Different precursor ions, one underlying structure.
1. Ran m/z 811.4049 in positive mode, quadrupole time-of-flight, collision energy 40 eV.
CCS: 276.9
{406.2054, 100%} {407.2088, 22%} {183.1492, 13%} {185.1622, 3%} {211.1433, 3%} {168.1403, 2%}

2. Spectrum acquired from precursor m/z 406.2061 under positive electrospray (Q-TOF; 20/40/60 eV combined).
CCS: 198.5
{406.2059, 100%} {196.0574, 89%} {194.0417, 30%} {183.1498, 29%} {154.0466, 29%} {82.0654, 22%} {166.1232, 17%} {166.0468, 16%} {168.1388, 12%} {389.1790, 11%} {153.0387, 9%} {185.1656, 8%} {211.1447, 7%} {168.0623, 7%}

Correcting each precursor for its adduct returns 405.1988 from 811.4049 as [2M+H]+, 405.1988 from 406.2061 as [M+H]+.
- Elemental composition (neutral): C20H25F2N5O2
- Which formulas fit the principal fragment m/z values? from the [M+H]+ precursor, 389.1790 C20H23F2N4O2+; 185.1656 C10H21N2O+; 183.1498 C10H19N2O+; 168.1388 C10H18NO+; 82.0654 C5H8N+
- Resolved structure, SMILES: O=C(c1nnn(-c2ccc(F)c(F)c2)c1C)N1CCC(C2OCCCC2N)CC1
